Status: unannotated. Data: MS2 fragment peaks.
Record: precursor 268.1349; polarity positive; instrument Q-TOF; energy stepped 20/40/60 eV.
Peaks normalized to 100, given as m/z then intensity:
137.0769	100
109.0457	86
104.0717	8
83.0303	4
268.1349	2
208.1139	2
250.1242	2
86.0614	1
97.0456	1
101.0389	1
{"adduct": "[M+H]+", "formula": "C14H18FNO3", "smiles": "CN(CCC(=O)O)C(=O)C(C)(C)c1cccc(F)c1"}
